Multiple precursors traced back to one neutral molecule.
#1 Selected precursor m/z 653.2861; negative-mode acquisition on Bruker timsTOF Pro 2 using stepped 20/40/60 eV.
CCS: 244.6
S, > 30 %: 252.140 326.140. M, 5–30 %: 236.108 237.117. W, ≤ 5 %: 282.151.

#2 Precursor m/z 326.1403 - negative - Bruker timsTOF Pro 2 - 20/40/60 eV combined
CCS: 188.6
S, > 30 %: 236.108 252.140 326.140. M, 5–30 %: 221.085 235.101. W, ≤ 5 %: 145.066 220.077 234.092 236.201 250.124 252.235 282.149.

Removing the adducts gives 327.1467 from 653.2861 as [2M-H]-; 327.1476 from 326.1403 as [M-H]-.
Deduce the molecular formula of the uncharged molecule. C19H21NO4. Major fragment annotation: from the [M-H]- precursor, 252.140 C17H18NO-, 236.108 C16H14NO-, 221.085 C15H11NO-, 220.077 C15H10NO-. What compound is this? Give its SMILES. COc1cc(C)c(-c2cncc(C3OCCC3C(=O)O)c2)cc1C.
